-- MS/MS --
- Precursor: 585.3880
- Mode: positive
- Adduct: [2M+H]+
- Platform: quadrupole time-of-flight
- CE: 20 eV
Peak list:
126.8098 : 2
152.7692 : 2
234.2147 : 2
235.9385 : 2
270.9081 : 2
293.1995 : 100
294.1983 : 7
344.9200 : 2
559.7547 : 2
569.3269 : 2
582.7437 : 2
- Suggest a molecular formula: C15H24N4O2
